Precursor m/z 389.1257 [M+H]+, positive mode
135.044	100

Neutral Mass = 388.1190
Candidate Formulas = C9H19F3N10S2 (-0.9 ppm), C20H21ClN2O4 (-1.4 ppm), C10H21FN6O7S (+2.0 ppm), C11H14F6N8O (-2.7 ppm); 77 CHNOPSFCl formulas within 5 ppm
Formula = C20H21ClN2O4
Class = Organoheterocyclic compounds / Benzodioxoles
Smiles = O=C(COc1ccc(Cl)cc1)N1CCN(Cc2ccc3c(c2)OCO3)CC1
Name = fipexide
Instrument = Orbitrap ID-X
Collision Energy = 15% (normalized)
